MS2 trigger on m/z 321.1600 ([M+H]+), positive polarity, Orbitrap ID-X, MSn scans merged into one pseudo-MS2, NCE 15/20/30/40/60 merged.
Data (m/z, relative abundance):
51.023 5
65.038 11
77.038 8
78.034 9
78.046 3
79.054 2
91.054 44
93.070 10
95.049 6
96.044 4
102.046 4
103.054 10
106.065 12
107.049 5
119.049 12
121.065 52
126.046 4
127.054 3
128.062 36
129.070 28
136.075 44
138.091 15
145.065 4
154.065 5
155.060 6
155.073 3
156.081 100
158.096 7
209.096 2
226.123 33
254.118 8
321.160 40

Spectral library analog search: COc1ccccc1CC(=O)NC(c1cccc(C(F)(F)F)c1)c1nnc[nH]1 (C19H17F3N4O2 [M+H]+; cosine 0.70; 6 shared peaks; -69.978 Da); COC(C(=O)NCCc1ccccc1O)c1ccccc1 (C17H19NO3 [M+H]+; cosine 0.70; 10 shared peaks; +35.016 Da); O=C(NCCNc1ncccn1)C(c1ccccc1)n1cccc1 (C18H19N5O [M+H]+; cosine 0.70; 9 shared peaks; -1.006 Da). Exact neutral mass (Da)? 320.1525. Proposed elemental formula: C20H20N2O2. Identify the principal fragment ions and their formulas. 226.123 C15H16NO+; 156.081 C11H10N+; 136.075 C8H10NO+; 121.065 C8H9O+; 91.054 C7H7+. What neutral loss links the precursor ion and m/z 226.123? C5H5NO. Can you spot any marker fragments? 91.054 = benzyl/tropylium. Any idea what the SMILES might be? O=C(NCCc1ccc(O)cc1)C(c1ccccc1)n1cccc1. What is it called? N-[2-(4-hydroxyphenyl)ethyl]-2-phenyl-2-(1H-pyrrol-1-yl)acetamide.
